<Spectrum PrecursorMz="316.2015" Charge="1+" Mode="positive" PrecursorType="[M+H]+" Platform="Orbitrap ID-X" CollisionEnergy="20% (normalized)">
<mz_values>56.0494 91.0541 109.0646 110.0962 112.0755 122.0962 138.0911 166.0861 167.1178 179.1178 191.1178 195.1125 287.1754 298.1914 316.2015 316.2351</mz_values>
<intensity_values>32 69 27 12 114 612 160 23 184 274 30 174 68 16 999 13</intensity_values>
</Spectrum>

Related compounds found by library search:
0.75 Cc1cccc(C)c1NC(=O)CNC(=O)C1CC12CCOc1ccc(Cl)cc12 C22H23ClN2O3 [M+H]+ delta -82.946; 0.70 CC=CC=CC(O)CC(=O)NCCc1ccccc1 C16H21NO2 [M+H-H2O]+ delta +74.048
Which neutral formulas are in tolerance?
C18H25N3O2 (-1.4 ppm), C9H27FN7O2P (-1.8 ppm), C13H25F4N3O (+2.7 ppm), C13H28F3N3S (-4.4 ppm); 10 CHNOPSFCl formulas within 5 ppm
What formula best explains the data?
C18H25N3O2
Elemental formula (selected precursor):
C18H26N3O2+
Major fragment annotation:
287.1754 C17H23N2O2+; 195.1125 C10H15N2O2+; 179.1178 C10H15N2O+; 167.1178 C9H15N2O+; 138.0911 C8H12NO+; 122.0962 C8H12N+; 112.0755 C6H10NO+; 91.0541 C7H7+
Predicted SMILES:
CN(Cc1ccccc1)C(=O)CNC(=O)C1CC12CCNCC2
